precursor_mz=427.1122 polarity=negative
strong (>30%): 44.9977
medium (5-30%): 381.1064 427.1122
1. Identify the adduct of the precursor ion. [M+HCOO]-
2. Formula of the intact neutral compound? C16H22N4O3S2
3. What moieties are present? amide, sulfonamide, piperidine, thiophene, imidazole
4. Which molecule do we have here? 1-[(1-ETHYL-1H-IMIDAZOL-4-YL)SULFONYL]-N-[(THIOPHEN-2-YL)METHYL]PIPERIDINE-4-CARBOXAMIDE
5. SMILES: C1CN(S(=O)(=O)c2cn(CC)cn2)CCC1C(=O)NCc1cccs1
6. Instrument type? Orbitrap ID-X
7. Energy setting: NCE 15
